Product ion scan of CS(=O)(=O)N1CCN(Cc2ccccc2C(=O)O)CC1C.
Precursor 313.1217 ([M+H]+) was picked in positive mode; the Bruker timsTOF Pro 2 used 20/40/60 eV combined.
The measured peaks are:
77.0395=13 = C6H5+ / 79.0552=12 = C6H7+ / 107.0500=5 = C7H7O+ / 133.0292=4 = C8H5O2+ / 135.0449=86 = C8H7O2+ / 178.0869=19 = C10H12NO2+ / 295.1121=15 = C14H19N2O3S+ / 313.1231=100 = C14H21N2O4S+
CCS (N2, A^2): 168.1
